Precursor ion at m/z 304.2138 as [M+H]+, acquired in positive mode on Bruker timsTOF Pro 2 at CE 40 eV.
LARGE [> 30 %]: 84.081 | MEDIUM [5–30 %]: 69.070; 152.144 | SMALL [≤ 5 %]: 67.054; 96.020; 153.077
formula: C16H25N5O
groups: amide; secondary amine; piperidine
name: N-cyclopropyl-N-(1-cyclopropylethyl)-1-(piperidin-3-yl)-1H-1,2,4-triazole-3-carboxamide
smiles: C1(N(C(=O)c2ncn(C3CCCNC3)n2)C(C)C2CC2)CC1
